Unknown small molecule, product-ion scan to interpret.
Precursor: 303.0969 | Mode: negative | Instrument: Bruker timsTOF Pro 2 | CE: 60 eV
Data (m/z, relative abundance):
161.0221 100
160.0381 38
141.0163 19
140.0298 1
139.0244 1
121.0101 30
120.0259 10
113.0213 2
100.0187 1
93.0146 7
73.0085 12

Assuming [M-H]-, what neutral mass results? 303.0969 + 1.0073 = 304.1042 Da.
Formula: C13H15F3N2O3, +2.3 ppm, RDBE 6 (one of 47 candidates at 10 ppm).
With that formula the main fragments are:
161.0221 C7H4F3O-, loss of C6H10N2O2
73.0085 C6H-, loss of C7H13F3N2O3
Proposed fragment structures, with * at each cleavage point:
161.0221 *Oc1cccc(C(F)(F)F)c1
73.0085 *c1cccc(*)c1
Identified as CCCNC(=O)NC(=O)COc1cccc(C(F)(F)F)c1 (molecular formula C13H15F3N2O3).
